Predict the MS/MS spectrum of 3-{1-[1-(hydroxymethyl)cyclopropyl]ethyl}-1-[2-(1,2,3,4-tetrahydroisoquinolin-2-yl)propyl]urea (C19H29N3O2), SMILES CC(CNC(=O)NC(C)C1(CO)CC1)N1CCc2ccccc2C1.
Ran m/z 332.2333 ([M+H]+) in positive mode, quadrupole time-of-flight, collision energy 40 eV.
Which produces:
strong (>30%): 217.134 174.128 113.071 101.072
medium (5-30%): 199.145 181.134 134.097 119.086 98.097 82.066 81.071 79.055
weak (<5%): 117.070 105.071 95.050 84.045
CCS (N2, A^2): 185.2
